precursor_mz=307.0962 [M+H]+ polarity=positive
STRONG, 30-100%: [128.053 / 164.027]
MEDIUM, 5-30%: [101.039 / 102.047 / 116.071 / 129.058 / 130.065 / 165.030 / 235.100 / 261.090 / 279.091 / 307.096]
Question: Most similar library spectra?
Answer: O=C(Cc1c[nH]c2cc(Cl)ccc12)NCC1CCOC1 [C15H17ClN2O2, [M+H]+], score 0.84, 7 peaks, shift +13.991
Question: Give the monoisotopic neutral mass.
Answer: 306.0884
Question: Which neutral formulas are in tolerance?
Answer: C14H15ClN4O2 (+1.9 ppm), C9H20F2N2O3S2 (+1.9 ppm), C11H21ClF2O3S (+6.9 ppm); 66 CHNOPSFCl formulas within 10 ppm
Question: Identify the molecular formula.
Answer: C14H15ClN4O2
Question: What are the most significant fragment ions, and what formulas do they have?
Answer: 261.090 C13H14ClN4+; 116.071 C5H10NO2+
Question: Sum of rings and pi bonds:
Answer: 9
Question: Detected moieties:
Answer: carboxylic acid; tertiary amine; benzene ring; pyrrolidine; aryl chloride
Question: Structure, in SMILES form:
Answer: O=C(O)C1CCCN1Cc1cn(-c2ccc(Cl)cc2)nn1
Question: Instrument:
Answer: Bruker timsTOF Pro 2
Question: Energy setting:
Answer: stepped 20/40/60 eV
Question: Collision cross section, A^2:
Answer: 174.3
